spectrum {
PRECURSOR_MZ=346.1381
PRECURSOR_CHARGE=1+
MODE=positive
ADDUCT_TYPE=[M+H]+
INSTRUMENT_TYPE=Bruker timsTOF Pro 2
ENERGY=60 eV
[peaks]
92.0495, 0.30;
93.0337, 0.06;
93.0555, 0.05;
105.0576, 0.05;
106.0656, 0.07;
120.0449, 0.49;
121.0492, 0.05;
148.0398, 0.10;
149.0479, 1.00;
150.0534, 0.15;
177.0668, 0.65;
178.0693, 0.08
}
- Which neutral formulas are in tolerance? C12H19F4N3O4 (-1.0 ppm), C15H18F3N3O3 (+2.3 ppm), C10H19ClF3N7O (+4.8 ppm), C12H27NO6S2 (+8.2 ppm), C15H24ClN3O2S (+8.8 ppm); 66 CHNOPSFCl formulas within 10 ppm
- Which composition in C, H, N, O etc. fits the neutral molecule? C15H18F3N3O3
- Assigned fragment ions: 148.0398 C8H6NO2+, 120.0449 C7H6NO+, 92.0495 C6H6N+
- SMILES: CC(C)N(CC(F)(F)F)C(=O)CNc1ccc2oc(=O)n(C)c2c1
